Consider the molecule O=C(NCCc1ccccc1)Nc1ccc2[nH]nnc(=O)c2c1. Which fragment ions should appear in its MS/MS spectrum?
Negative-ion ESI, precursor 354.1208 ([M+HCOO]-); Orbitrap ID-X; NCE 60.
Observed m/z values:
{161.0461, 1.00} <C7H5N4O-> / {132.0322, 0.84} / {105.0452, 0.61} / {133.0400, 0.13} / {104.0373, 0.07} / {41.9980, 0.05} <CNO-> / {52.0187, 0.04} <C3H2N-> / {106.0292, 0.04}
